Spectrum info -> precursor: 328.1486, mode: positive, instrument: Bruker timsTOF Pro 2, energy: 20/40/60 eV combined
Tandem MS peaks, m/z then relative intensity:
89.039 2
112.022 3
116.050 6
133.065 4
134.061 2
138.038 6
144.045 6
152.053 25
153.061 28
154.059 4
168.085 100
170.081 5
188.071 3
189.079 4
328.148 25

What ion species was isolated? [M+H]+
Anyone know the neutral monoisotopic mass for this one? 327.1405
Elemental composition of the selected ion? C18H22N3OS+
Peak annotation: 168.085 C9H14NS+, 153.061 C8H11NS+, 152.053 C8H10NS+, 144.045 C9H6NO+, 138.038 C7H8NS+, 133.065 C9H9O+, 116.050 C8H6N+, 112.022 C5H6NS+
Which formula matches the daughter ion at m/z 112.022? C5H6NS+
Identify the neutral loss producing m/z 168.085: C9H8N2O
So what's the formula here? C18H21N3OS
How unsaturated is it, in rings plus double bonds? 10
Contained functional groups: amide; nitrile; benzene ring; thiazole
Structure, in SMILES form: CC(NC(=O)c1cccc(CC#N)c1)c1nc(C(C)(C)C)cs1
